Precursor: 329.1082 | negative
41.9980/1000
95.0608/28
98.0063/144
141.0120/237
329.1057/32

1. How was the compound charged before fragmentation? [M-H]-
2. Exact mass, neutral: 330.1150
3. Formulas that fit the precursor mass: C17H24Cl2O2 (+0.4 ppm), C10H17F3N4O5 (+1.1 ppm), C16H18N4O2S (+1.3 ppm), C14H20FN2O4P (+3.0 ppm), C14H23N2O3PS (-3.7 ppm); 29 CHNOPSFCl formulas within 5 ppm
4. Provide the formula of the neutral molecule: C16H18N4O2S
5. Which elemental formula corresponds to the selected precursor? C16H17N4O2S-
6. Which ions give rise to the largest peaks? 98.0063 C4H4NS-; 41.9980 CNO-
7. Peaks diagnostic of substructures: 41.9980 = cyanate
8. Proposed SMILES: Cc1cc(C)n(C(CNC(=O)Nc2cccs2)c2ccco2)n1
9. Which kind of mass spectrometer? Orbitrap ID-X
10. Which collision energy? 20% (normalized)
